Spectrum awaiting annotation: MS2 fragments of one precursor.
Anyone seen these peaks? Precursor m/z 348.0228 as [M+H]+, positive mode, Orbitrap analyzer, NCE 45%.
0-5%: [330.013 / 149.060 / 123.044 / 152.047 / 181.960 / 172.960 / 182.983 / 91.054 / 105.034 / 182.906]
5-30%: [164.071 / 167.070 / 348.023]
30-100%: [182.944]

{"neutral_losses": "H2O (water) to 330.013", "formula": "C16H14BrNO3", "smiles": "c1cc(C(=O)Nc2cc(C)c3c(c2)OCCO3)ccc1Br"}
